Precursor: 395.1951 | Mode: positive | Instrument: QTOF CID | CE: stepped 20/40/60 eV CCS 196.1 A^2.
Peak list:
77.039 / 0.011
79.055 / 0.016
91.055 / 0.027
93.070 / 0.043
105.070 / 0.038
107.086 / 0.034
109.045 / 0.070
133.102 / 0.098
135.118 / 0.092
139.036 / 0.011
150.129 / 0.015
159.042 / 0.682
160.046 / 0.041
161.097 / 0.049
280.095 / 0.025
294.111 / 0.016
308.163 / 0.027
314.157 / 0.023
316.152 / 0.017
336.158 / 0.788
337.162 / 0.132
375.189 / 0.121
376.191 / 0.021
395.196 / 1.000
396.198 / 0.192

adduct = [M+H]+
precursor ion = C21H26F3N2O2+
neutral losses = FH (hydrogen fluoride) to 375.189
formula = C21H25F3N2O2
name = 3-acetamido-N-{[3-(trifluoromethyl)phenyl]methyl}adamantane-1-carboxamide
smiles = CC(=O)NC12CC3CC(C1)CC(C(=O)NCc1cccc(C(F)(F)F)c1)(C3)C2
